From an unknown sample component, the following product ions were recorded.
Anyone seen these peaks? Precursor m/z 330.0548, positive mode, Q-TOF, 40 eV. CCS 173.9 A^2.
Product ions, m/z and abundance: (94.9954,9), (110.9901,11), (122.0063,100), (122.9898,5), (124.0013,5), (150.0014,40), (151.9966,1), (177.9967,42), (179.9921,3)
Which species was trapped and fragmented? [M+H]+. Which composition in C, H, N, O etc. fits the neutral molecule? C15H11N3O4S. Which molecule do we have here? N-(2-methyl-5-nitrophenyl)-5-(thiophen-2-yl)-1,3-oxazole-4-carboxamide. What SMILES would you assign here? Cc1ccc([N+](=O)[O-])cc1NC(=O)c1ncoc1-c1cccs1.
